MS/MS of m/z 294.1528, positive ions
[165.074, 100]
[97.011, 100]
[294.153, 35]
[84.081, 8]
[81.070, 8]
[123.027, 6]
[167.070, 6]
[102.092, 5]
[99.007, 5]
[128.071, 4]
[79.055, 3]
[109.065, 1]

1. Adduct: [M+H]+
2. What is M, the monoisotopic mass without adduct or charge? 293.1449
3. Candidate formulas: C16H23NO2S (+2.0 ppm), C13H22ClF2N3 (-5.1 ppm), C8H19F4N5O2 (-6.7 ppm); 14 CHNOPSFCl formulas within 10 ppm
4. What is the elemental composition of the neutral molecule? C16H23NO2S
5. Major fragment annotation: 165.074 C10H13S+; 128.071 C6H10NO2+; 123.027 C7H7S+; 102.092 C5H12NO+; 97.011 C5H5S+; 84.081 C5H10N+; 81.070 C6H9+; 79.055 C6H7+
6. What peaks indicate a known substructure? 84.081 = tetrahydropyridinium (piperidine type)
7. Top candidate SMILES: O=C(N1CCC(O)CC1)C1(c2cccs2)CCCCC1
8. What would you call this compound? 1-[1-(thiophen-2-yl)cyclohexanecarbonyl]piperidin-4-ol
9. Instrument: Bruker timsTOF Pro 2
10. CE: 20/40/60 eV combined
11. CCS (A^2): 163.7
